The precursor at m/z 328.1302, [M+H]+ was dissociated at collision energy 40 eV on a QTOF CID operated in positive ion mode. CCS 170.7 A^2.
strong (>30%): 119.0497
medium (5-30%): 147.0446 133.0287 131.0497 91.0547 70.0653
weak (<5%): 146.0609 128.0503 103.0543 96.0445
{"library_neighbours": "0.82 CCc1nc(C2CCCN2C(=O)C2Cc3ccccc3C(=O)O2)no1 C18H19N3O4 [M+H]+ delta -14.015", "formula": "C17H17N3O4", "fragments": "119.0497 C8H7O+, 91.0547 C7H7+, 70.0653 C4H8N+", "groups": "lactone, amide, benzene ring, pyrrolidine", "smiles": "Cc1nc(C2CCCN2C(=O)C2Cc3ccccc3C(=O)O2)no1"}
